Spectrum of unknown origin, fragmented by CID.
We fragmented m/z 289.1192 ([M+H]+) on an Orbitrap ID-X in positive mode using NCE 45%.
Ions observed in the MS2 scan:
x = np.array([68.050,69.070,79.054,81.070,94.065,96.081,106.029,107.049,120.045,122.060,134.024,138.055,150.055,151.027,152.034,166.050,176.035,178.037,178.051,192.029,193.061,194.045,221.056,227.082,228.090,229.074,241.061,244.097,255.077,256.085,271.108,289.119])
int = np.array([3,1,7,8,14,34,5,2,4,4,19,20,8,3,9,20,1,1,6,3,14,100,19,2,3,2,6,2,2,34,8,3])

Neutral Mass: 288.1110
Precursor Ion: C15H17N2O4+
Fragments: 256.085 C14H12N2O3+, 221.056 C10H9N2O4+, 194.045 C9H8NO4+, 166.050 C8H8NO3+, 138.055 C7H8NO2+, 134.024 C7H4NO2+, 96.081 C6H10N+, 94.065 C6H8N+
Formula: C15H16N2O4
Rdbe: 9
Class: 1,4-benzodiazepines
Np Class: Alkaloids / Anthranilic acid alkaloids
Groups: lactam; phenol; methoxy; benzene ring
Smiles: Oc1cc2c(cc1OC)C(=O)N1CC(=CC)CC1C(=O)N2
Name: Oxotomaymycin
